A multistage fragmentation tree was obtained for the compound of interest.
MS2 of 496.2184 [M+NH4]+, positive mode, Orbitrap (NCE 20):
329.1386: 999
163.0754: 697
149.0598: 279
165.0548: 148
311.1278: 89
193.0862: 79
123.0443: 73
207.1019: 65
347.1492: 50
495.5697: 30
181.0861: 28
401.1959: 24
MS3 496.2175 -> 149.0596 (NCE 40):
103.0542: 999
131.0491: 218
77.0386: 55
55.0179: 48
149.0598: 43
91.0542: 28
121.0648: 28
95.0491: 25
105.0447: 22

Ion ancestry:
C24H34NO10+ -(C15H25NO8)-> C9H9O2+
- Formula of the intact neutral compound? C24H30O10
- State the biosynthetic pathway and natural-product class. Shikimates and Phenylpropanoids; Diarylheptanoids; Linear diarylheptanoids
- In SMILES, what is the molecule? O=C(CCc1ccc(O)c(O)c1)CC(CCc1ccc(O)c(O)c1)OC1OCC(O)C(O)C1O
- Chemical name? Oregonin
